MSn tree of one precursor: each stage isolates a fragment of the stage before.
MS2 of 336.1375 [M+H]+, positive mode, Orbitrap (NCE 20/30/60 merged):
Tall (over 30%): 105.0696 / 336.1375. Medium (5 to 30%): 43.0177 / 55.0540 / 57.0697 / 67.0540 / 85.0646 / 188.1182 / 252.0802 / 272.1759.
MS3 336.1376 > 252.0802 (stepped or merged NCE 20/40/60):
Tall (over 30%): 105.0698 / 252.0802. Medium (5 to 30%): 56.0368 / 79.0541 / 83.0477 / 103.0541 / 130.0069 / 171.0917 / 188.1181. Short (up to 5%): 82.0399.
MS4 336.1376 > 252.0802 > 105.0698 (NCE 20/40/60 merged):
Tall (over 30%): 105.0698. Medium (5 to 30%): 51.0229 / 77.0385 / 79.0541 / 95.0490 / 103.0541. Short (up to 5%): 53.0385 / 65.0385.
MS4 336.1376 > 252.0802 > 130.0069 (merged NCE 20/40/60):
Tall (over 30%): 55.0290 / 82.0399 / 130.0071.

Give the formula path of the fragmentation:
C16H22N3O3S+ -(C5H8O)-> C11H14N3O2S+ -(C3H5N3O2S)-> C8H9+
C16H22N3O3S+ -(C5H8O)-> C11H14N3O2S+ -(C8H10O)-> C3H4N3OS+
Based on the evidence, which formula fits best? C16H21N3O3S. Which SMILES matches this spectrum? n1(C2CCOCC2)cc(NS(=O)(=O)Cc2cccc(C)c2)cn1.
